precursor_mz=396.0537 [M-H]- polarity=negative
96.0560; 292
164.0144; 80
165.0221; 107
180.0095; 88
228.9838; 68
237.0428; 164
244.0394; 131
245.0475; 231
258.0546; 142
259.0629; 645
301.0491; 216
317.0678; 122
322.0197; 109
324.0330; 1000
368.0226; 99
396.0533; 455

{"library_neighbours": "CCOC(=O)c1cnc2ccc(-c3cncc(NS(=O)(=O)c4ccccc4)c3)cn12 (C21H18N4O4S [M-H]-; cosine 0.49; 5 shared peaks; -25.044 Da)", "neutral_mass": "397.0612", "candidate_formulas": "C15H16ClN5O4S (-0.4 ppm), C15H13ClF5N3O2 (-1.7 ppm), C12H16F5NO6S (-2.2 ppm), C16H14F2N3O5P (-7.4 ppm); 195 CHNOPSFCl formulas within 10 ppm", "formula": "C15H16ClN5O4S", "smiles": "CCOC(=O)c1c(Cl)c2ncc(S(=O)(=O)Nc3ccnn3C)cc2n1C", "name": "ethyl 3-chloro-1-methyl-6-[(1-methyl-1H-pyrazol-5-yl)sulfamoyl]-1H-pyrrolo[3,2-b]pyridine-2-carboxylate", "instrument": "Bruker timsTOF Pro 2", "collision_energy": "40 eV", "ccs": "191.8"}
